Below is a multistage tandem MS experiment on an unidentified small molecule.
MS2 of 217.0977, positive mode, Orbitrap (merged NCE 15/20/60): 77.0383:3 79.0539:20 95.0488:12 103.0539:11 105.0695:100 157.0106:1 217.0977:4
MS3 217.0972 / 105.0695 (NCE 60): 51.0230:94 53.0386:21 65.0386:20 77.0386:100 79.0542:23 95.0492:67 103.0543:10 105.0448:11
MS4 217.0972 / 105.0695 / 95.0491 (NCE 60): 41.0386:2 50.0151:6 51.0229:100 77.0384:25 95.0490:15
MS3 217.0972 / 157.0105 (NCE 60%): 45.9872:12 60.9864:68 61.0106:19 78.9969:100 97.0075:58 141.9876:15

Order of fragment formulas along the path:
C12H13N2O2+, minus C4H4N2O2 gives C8H9+
ADDUCT: [M+H]+
FORMULA: C12H12N2O2
SMILES: Cc1cccc(Cn2cc(C(=O)O)cn2)c1
